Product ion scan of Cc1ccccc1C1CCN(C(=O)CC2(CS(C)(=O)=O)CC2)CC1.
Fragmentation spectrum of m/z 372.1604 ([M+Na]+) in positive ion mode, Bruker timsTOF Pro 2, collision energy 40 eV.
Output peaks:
msms = {119.047: 38, 119.085: 31, 159.116: 100, 202.123: 61, 221.084: 14, 262.154: 14, 270.185: 58, 273.086: 12}
CCS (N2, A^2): 259.7
